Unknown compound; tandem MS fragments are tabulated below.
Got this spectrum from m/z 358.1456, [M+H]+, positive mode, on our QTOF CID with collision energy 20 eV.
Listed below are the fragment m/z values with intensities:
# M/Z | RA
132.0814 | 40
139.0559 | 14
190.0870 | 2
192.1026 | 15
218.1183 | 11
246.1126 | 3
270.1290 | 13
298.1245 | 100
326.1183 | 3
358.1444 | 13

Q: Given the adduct [M+H]+, what is the neutral mass? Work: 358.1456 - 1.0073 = 357.1383 Da.
Accurate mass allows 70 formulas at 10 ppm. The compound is C20H20FNO4 (+1.9 ppm, 11 rings plus double bonds).
Interpreting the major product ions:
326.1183 C19H17FNO3+, loss of methanol (CH4O)
298.1245 C18H17FNO2+, loss of C2H4O2
270.1290 C17H17FNO+, loss of C3H4O3
139.0559 C8H8FO+, loss of C12H13NO3
Which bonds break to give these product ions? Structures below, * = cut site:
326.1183 *C(=O)C1c2ccccc2CCN1C(=O)C(C)Oc1cccc(F)c1
298.1245 *C1c2ccccc2CCN1C(=O)C(C)Oc1cccc(F)c1
139.0559 *C(C)Oc1cccc(F)c1
The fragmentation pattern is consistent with COC(=O)C1c2ccccc2CCN1C(=O)C(C)Oc1cccc(F)c1, formula C20H20FNO4.
